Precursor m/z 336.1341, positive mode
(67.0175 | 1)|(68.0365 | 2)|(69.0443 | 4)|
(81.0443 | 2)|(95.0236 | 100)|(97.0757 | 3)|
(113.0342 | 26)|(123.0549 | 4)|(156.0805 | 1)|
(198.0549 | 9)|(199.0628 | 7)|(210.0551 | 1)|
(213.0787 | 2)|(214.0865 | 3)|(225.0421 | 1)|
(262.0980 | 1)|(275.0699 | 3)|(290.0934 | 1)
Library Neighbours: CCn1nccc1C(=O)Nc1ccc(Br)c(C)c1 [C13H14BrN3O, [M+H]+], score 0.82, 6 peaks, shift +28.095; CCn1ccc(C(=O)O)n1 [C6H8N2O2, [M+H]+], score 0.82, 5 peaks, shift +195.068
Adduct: [M+H]+
Formula: C19H17N3O3
Precursor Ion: C19H18N3O3+
Fragments: 199.0628 C12H9NO2+, 198.0549 C12H8NO2+, 123.0549 C6H7N2O+, 95.0236 C4H3N2O+, 69.0443 C3H5N2+
Smiles: CCn1nccc1C(=O)Nc1cc2oc3ccccc3c2cc1OC
Name: 1-ethyl-N-(2-methoxydibenzo[b,d]furan-3-yl)-1H-pyrazole-5-carboxamide
Instrument: Orbitrap ID-X
Collision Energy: NCE 60
